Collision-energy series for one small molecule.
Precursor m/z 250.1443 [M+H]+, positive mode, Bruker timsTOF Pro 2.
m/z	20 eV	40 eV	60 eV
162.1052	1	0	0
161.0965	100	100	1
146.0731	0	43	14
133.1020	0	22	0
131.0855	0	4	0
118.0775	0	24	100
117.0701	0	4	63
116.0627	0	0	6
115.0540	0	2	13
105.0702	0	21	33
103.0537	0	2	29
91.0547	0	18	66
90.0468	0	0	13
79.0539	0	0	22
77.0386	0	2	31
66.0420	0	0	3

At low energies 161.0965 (C11H13O+) dominates the spectrum; 118.0775 (C9H10+) does so at high energies.
Question: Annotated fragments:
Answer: 161.0965 C11H13O+; 146.0731 C10H10O+; 133.1020 C10H13+; 118.0775 C9H10+; 117.0701 C9H9+; 115.0540 C9H7+; 79.0539 C6H7+; 77.0386 C6H5+
Question: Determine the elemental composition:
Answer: C14H19NO3
Question: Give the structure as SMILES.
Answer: CC(NC(=O)c1ccc(C(C)(C)C)cc1)C(=O)O
